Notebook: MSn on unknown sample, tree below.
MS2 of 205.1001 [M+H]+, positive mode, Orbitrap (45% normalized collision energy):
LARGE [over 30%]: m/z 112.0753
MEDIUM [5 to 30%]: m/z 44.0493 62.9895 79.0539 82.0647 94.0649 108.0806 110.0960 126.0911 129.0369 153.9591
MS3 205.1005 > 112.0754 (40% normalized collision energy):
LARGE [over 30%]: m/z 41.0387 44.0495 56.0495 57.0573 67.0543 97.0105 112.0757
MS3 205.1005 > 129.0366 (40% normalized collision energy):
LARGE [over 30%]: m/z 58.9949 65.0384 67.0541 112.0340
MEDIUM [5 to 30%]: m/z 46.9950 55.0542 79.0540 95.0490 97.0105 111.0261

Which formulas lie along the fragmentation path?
C8H17N2O2S+ -(C2H7NOS)-> C6H10NO+
C8H17N2O2S+ -(C2H8N2O)-> C6H9OS+
formula	C8H16N2O2S
smiles	N=S1(=O)CCC2(CC1)CNCCO2
